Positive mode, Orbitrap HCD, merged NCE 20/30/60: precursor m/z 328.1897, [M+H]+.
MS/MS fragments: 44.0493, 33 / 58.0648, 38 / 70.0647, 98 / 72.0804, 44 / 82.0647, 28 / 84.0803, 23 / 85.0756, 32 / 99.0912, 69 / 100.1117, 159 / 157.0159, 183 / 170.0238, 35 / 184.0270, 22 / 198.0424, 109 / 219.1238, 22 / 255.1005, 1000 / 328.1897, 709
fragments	255.1005 C11H16ClN4O+; 157.0159 C6H6ClN2O+; 100.1117 C6H14N+
neutral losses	C4H11N (diethylamine) to 255.1005
formula	C15H26ClN5O
smiles	C(C)N(CC)CCn1ncc(N2CCN(C)CC2)c(Cl)c1=O
